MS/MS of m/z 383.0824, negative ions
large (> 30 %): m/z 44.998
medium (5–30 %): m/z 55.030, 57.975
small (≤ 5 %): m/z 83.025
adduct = [M+HCOO]-
neutral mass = 338.0849
formula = C14H15FN4O3S
smiles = Cn1cnnc1S(=O)(=O)C1CN(C(=O)Cc2ccc(F)cc2)C1
instrument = Orbitrap ID-X
collision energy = 60% (normalized)
